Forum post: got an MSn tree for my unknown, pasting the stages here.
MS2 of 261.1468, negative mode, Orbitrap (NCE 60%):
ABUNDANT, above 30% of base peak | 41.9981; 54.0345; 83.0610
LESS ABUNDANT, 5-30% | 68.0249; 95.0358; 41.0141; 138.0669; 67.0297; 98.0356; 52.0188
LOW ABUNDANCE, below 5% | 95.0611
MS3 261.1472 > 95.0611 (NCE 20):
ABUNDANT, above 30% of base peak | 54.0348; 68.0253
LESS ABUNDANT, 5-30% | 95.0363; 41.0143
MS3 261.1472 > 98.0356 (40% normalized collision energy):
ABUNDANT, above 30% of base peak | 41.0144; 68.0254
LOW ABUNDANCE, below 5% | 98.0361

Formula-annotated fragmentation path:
C12H17N6O- -(C7H10N4O)-> C5H7N2-
Q: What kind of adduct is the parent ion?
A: [M-H]-
Q: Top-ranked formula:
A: C12H18N6O
Q: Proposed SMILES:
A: Cc1cc(C(=O)NCc2nncn2C(C)C)n(C)n1
